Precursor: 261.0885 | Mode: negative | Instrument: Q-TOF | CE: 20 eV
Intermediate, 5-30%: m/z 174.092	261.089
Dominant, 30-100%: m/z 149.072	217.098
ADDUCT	[M-H]-
FORMULA	C13H14N2O4
NEUTRAL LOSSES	CO2 (carbon dioxide) to 217.098
SMILES	NC(=O)Cc1ccc(NC(=O)C2(C(=O)O)CC2)cc1
